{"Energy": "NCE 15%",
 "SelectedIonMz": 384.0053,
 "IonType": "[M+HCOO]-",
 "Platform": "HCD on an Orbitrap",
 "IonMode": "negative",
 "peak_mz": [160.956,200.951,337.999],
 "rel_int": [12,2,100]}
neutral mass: 339.0065
candidate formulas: C7H2F5N9S (-0.9 ppm), C10H14Cl2F3NO2S (-1.0 ppm), C15H11Cl2NO4 (+1.7 ppm), C10H13NO8S2 (-3.4 ppm); 52 CHNOPSFCl formulas within 5 ppm
formula: C15H11Cl2NO4
neutral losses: CH2O2 (formic acid from the adduct) to 337.999
smiles: O=C(COc1ccc(Cl)cc1Cl)Nc1ccc2c(c1)OCO2
name: N-(1,3-benzodioxol-5-yl)-2-(2,4-dichlorophenoxy)acetamide
